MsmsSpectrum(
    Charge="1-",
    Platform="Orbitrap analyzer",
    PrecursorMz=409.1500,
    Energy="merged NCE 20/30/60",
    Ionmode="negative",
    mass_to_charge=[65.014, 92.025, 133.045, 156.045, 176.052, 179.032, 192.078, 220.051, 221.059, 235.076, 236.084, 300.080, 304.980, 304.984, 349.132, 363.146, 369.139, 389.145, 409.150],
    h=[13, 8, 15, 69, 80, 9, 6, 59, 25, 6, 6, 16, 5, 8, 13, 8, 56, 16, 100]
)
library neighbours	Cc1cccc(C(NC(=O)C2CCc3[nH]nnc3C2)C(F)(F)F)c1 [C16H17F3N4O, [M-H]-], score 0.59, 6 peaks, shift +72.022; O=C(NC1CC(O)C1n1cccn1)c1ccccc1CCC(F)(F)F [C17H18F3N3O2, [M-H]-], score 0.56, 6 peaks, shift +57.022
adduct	[M-H]-
formula	C19H21F3N4O3
fragments	389.145 C19H19F2N4O3-, 369.139 C19H18FN4O3-, 349.132 C19H17N4O3-, 179.032 C10H5F2O-, 176.052 C10H7FNO-
neutral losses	FH (hydrogen fluoride) to 389.145
groups	amide, benzene ring, morpholine, pyrazole, trifluoromethyl
smiles	O=C(Nc1ccn(CC(=O)N2CCOCC2)n1)c1ccccc1CCC(F)(F)F
